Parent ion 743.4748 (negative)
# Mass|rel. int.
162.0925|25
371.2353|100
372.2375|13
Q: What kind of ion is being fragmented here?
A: [2M-H]-
Q: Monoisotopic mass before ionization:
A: 372.2413
Q: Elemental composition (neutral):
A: C22H32N2O3
Q: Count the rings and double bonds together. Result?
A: 8
Q: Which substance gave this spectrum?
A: N-[4-(8-hydroxy-4-methyl-1,2,3,4-tetrahydroquinoline-1-carbonyl)cyclohexyl]-2,2-dimethylpropanamide
Q: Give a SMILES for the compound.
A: CC1CCN(C(=O)C2CCC(NC(=O)C(C)(C)C)CC2)c2c(O)cccc21
Q: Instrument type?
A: Bruker timsTOF Pro 2
Q: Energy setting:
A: 20/40/60 eV combined
Q: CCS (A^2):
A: 281.7
